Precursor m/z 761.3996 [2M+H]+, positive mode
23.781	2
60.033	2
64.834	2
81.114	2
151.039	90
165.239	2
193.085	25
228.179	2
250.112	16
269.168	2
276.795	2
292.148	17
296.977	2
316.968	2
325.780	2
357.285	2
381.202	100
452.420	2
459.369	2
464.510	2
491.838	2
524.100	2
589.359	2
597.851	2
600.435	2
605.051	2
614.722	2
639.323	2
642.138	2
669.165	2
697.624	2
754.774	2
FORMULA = C19H28N2O6
FRAGMENTS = 381.202 C19H29N2O6+, 193.085 C11H13O3+, 151.039 C8H7O3+
GROUPS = carboxylic acid; amide; methoxy; tertiary amine; benzene ring; morpholine
SMILES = COc1cc(C(=O)N2CCOC(CN(C)CC(=O)O)C2)ccc1OC(C)C
INSTRUMENT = Bruker timsTOF Pro 2
COLLISION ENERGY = stepped 20/40/60 eV
CCS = 283.0
